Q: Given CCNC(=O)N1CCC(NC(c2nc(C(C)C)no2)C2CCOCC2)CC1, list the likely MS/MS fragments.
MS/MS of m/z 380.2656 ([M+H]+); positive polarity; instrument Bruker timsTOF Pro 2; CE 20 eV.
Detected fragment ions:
m/z: 268.202; height: 1000
m/z: 197.165; height: 334
m/z: 154.123; height: 191
m/z: 380.266; height: 175
m/z: 223.145; height: 31
m/z: 335.208; height: 22
